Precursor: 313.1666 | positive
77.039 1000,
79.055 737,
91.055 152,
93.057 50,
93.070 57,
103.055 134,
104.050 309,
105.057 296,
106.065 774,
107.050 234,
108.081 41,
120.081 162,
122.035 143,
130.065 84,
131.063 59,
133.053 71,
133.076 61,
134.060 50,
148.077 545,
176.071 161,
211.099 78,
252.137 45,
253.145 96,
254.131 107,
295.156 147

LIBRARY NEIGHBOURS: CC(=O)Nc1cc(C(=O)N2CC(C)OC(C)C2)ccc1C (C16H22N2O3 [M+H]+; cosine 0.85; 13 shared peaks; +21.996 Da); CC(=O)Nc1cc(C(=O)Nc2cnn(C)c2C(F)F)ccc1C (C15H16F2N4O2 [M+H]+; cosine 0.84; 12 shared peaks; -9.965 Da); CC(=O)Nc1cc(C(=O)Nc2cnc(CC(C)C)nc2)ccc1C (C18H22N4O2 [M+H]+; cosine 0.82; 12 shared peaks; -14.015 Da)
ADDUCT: [M+H]+
CANDIDATE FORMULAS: C14H21FN4O3 (-1.4 ppm), C17H20N4O2 (+2.2 ppm), C13H25FO7 (+2.9 ppm), C16H25ClN2O2 (-3.6 ppm), C11H22F2N4O4 (-5.1 ppm); 31 CHNOPSFCl formulas within 10 ppm
FORMULA: C17H20N4O2
FRAGMENTS: 176.071 C10H10NO2+, 148.077 C9H10NO+, 120.081 C8H10N+, 106.065 C7H8N+, 105.057 C7H7N+, 104.050 C7H6N+, 91.055 C7H7+, 77.039 C6H5+
SMILES: CC(=O)Nc1cc(C(=O)Nc2cc3n(n2)CCCC3)ccc1C
NAME: 3-acetamido-4-methyl-N-{4H,5H,6H,7H-pyrazolo[1,5-a]pyridin-2-yl}benzamide
INSTRUMENT: Bruker timsTOF Pro 2
COLLISION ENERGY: 60 eV
CCS: 181.4
